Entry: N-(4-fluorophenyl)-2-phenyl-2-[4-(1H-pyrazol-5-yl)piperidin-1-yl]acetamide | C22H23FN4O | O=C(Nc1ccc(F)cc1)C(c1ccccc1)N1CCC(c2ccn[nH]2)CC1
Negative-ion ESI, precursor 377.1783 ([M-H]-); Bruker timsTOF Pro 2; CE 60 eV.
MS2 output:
LESS ABUNDANT (5–30 %): 240.1597	142.0636	133.0778	118.0646 [C8H8N-]	117.0445 [C7H5N2-]	116.0489 [C8H6N-]	90.0360	80.0534	77.0398 [C6H5-]
ABUNDANT (> 30 %): 240.1497 [C15H18N3-]	121.0793	119.0618 [C7H7N2-]	110.0423 [C6H5FN-]	106.0540 [C6H6N2-]	93.0456 [C5H5N2-]
Ion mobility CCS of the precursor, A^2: 193.9
